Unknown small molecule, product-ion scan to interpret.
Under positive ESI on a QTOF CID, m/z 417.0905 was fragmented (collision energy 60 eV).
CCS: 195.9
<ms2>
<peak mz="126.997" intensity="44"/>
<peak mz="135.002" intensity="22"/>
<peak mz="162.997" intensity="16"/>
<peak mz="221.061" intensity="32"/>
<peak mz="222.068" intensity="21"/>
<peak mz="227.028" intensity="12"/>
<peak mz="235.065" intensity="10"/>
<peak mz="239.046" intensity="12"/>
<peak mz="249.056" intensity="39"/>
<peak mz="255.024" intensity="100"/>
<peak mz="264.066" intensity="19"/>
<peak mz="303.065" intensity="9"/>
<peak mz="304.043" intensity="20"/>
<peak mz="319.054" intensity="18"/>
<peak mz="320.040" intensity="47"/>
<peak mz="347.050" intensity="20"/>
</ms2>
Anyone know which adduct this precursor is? [M+H]+. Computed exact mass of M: 416.0831. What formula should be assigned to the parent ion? C23H17N2O4S+. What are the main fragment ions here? 255.024 C13H7N2O2S+, 249.056 C16H9O3+, 126.997 C4H3N2OS+. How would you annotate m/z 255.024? C13H7N2O2S+. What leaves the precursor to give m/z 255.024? C10H10O2. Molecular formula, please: C23H16N2O4S. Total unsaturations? 17. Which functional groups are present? lactam; benzene ring; thiazole. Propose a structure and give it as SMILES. C=CCOc1cccc(C2c3c(oc4ccccc4c3=O)C(=O)N2c2nccs2)c1.
